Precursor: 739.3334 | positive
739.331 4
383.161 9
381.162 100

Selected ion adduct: [2M+Na]+. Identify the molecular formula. C20H26N2O2S. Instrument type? Bruker timsTOF Pro 2. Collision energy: stepped 20/40/60 eV. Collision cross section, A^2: 278.8.
